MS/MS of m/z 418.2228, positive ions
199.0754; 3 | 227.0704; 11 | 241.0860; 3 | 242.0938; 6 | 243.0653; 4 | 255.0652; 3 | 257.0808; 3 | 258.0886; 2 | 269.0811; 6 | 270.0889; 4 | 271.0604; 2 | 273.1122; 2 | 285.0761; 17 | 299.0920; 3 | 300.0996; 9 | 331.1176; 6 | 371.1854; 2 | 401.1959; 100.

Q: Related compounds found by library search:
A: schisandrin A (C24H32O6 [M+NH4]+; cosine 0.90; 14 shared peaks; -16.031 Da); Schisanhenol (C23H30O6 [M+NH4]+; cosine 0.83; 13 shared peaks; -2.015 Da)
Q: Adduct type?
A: [M+NH4]+
Q: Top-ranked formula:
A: C23H28O6
Q: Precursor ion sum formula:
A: C23H32NO6+
Q: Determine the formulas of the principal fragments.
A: 401.1959 C23H29O6+, 331.1176 C18H19O6+, 300.0996 C17H16O5+, 285.0761 C16H13O5+, 270.0889 C16H14O4+, 269.0811 C16H13O4+, 257.0808 C15H13O4+, 242.0938 C15H14O3+
Q: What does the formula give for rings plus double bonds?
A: 10
Q: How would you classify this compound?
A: Phenylpropanoids and polyketides > Tannins > Hydrolyzable tannins
Q: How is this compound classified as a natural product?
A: Shikimates and Phenylpropanoids; Lignans
Q: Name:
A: Schisandrin B
Q: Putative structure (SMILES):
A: COc1cc2c(c(OC)c1OC)-c1c(cc3c(c1OC)OCO3)CC(C)C(C)C2
Q: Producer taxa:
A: Schisandra chinensis, Schisandra sphenanthera, among others
Q: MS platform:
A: Orbitrap ID-X
Q: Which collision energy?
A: stepped or merged NCE 15/20/60
